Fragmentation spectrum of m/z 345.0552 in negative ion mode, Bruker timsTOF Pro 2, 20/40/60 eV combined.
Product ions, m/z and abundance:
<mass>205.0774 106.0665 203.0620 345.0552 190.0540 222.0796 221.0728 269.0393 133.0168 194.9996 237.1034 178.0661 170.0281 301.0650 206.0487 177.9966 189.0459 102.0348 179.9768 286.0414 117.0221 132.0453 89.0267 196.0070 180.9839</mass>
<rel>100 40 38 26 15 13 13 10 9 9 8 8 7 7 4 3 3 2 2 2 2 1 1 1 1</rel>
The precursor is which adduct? [M-H]-
What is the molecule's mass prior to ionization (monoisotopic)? 346.0623
Main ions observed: 301.0650 C15H13N2O3S-, 269.0393 C14H9N2O2S-, 194.9996 C8H5NO3S-, 177.9966 C8H4NO2S-, 170.0281 C7H8NO2S-, 133.0168 C7H3NO2-, 106.0665 C7H8N-
What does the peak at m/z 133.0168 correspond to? C7H3NO2-
Which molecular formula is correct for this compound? C16H14N2O5S
Rings/DBs: 11
Does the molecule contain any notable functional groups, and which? carboxylic acid; methoxy; aniline nitrogen; nitrile; sulfonamide; benzene ring
What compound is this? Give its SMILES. COc1cc(C#N)ccc1S(=O)(=O)N(C)c1ccccc1C(=O)O
Compound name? 2-(N-methyl-4-cyano-2-methoxybenzenesulfonamido)benzoic acid
